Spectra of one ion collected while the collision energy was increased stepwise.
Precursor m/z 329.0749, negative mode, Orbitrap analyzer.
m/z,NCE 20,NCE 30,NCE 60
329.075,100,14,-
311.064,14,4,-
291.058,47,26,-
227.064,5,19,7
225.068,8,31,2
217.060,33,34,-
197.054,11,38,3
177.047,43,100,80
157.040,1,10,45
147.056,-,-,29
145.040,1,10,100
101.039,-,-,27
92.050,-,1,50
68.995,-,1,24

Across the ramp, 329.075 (C14H12F3N2O4-) is the base peak at the low end and 145.040 (C8H5N2O-) at the high end.
Ionization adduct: [M-H]-
Assign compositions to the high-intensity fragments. 311.064 C14H10F3N2O3-, 291.058 C14H9F2N2O3-, 217.060 C9H8F3N2O-, 177.047 C9H6FN2O-, 157.040 C9H5N2O-, 147.056 C8H7N2O-, 145.040 C8H5N2O-, 92.050 C6H6N-
What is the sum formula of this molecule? C14H13F3N2O4
Output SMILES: O=C(NCC(F)(F)F)c1ccccc1NC(=O)C1CC1C(=O)O
